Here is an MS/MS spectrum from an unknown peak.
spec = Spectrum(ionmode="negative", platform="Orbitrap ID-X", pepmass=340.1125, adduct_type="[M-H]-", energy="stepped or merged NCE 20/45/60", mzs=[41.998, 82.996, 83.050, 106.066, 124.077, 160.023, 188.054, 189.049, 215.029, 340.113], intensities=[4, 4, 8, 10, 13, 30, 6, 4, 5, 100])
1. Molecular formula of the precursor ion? C18H18N3O2S-
2. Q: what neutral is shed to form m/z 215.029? C7H11NO
3. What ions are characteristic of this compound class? 41.998 = cyanate
4. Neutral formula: C18H19N3O2S
5. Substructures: amide; pyridine; thiophene
6. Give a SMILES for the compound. C(Cc1c(C)noc1C)C(=O)NCc1cccnc1-c1cccs1
